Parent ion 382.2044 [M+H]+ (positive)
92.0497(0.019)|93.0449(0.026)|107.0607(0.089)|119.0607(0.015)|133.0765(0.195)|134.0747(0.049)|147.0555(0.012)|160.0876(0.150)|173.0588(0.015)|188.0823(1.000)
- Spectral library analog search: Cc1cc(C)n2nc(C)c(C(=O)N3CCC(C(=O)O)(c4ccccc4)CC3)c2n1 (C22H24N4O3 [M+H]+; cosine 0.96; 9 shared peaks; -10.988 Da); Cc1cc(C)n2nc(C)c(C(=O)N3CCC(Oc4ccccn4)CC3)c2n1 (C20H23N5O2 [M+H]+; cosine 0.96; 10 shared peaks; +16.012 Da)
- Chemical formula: C21H24FN5O
- Annotate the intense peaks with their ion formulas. 188.0823 C10H10N3O+; 107.0607 C6H7N2+
- In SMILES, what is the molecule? Cc1cc(C)n2nc(C)c(C(=O)NC3CCN(c4cccc(F)c4)CC3)c2n1
- So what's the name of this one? N-[1-(3-fluorophenyl)piperidin-4-yl]-2,5,7-trimethylpyrazolo[1,5-a]pyrimidine-3-carboxamide
- Instrument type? Bruker timsTOF Pro 2
- Which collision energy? 60 eV
- Collision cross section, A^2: 194.2
